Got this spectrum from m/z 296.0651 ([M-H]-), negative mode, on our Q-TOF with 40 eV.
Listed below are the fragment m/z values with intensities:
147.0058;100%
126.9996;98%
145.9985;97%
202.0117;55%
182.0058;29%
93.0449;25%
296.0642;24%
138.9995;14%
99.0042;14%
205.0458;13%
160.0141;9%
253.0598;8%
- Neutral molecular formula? C13H10F3N3O2
- State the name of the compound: 2,3,6-trifluoro-5-{1H,4H,5H,6H,7H-pyrazolo[4,3-c]pyridine-5-carbonyl}phenol
- Elucidated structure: Fc1c(C(=O)N2CCc3[nH]ncc3C2)cc(F)c(F)c1O
